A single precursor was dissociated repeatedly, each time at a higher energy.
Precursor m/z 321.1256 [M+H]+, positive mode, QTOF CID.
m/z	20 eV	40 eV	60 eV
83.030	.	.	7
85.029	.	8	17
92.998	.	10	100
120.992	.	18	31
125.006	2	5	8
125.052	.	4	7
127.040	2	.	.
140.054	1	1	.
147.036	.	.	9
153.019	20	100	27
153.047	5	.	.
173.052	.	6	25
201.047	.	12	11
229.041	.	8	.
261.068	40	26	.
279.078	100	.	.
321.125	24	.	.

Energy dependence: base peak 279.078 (C13H12FN2O4+) at low CE -> 92.998 (C5HO2+) at high CE.
So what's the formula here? C16H17FN2O4
Any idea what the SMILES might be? COC(=O)c1coc(C(=O)Nc2ccc(F)cc2NC(C)C)c1
